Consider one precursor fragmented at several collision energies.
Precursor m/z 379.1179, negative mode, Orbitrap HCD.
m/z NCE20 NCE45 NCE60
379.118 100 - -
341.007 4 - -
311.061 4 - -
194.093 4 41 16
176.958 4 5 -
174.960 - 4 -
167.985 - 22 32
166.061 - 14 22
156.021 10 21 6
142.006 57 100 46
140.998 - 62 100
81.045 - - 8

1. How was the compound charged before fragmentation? [M-H]-
2. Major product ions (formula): 194.093 C9H12N3O2-
3. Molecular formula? C17H21ClN4O4
4. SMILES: COc1ccc(Cl)cc1NC(=O)CN1CCC2(CC1)NC(=O)N(C)C2=O
